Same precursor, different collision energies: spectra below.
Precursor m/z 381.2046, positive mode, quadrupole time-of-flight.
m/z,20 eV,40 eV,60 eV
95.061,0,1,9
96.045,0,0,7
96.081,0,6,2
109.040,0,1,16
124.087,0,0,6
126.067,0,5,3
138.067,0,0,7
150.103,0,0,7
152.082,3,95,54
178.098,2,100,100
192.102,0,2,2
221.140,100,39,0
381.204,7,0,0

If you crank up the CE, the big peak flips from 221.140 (C11H17N4O+) to 178.098 (C9H12N3O+).
Adduct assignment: [M+H]+. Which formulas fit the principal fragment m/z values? 221.140 C11H17N4O+, 178.098 C9H12N3O+, 152.082 C7H10N3O+, 109.040 C5H5N2O+. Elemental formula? C20H24N6O2. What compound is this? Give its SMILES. COc1ccnc(N2CCN(C(C)c3nc(-c4ccccc4C)no3)CC2)n1.
